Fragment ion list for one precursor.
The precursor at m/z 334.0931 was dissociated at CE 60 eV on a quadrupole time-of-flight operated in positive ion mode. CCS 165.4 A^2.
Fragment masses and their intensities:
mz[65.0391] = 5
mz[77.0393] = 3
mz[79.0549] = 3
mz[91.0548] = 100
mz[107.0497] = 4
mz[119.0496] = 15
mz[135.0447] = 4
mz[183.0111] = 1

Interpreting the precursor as [M+H]+ gives M = 334.0931 - 1.0073, i.e. 333.0858 Da.
Searched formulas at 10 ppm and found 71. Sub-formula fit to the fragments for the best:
C11H12N9O2P +2.0 ppm, 100%
C12H11F4N5O2 +2.8 ppm, 100%
C14H17F2NO4S +3.6 ppm, 100%
C14H12FN5O4 -4.5 ppm, 100%
Equal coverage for C14H17F2NO4S and C11H12N9O2P in the MS/MS; the formula we report is C14H17F2NO4S (+3.6 ppm, RDBE 6).
Fragment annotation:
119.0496 C8H7O+, loss of C6H11F2NO3S
107.0497 C7H7O+, loss of C7H11F2NO3S
91.0548 C7H7+, loss of C7H11F2NO4S; benzyl/tropylium
65.0391 C5H5+, loss of C9H13F2NO4S
Assigned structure N1(S(=O)(=O)c2cccc3c2OCC3)CCC(F)(F)C(CO)C1; molecular formula C14H17F2NO4S.
